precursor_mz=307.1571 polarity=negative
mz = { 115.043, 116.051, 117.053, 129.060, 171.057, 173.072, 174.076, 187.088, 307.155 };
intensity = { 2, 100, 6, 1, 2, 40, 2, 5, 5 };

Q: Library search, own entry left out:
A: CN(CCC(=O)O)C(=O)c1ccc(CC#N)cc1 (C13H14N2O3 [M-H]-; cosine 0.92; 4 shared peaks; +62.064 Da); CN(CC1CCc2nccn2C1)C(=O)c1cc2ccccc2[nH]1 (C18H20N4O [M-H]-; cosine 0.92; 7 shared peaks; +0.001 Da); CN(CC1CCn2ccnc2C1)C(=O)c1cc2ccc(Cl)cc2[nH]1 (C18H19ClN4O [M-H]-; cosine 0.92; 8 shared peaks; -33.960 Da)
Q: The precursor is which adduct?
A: [M-H]-
Q: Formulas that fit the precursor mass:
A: C15H21FN4O2 (-1.6 ppm), C18H20N4O (+2.2 ppm), C8H18F2N10O (+3.5 ppm), C13H20F4N4 (+6.4 ppm), C17H24O5 (+6.5 ppm); 25 CHNOPSFCl formulas within 10 ppm
Q: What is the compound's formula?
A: C18H20N4O
Q: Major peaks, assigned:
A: 187.088 C11H11N2O-, 173.072 C10H9N2O-, 116.051 C8H6N-
Q: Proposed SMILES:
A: CN(CC1CCn2ccnc2C1)C(=O)c1cc2ccccc2[nH]1
Q: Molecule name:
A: N-({5H,6H,7H,8H-imidazo[1,2-a]pyridin-7-yl}methyl)-N-methyl-1H-indole-2-carboxamide
Q: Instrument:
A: Bruker timsTOF Pro 2
Q: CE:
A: 40 eV
Q: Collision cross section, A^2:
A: 175.8
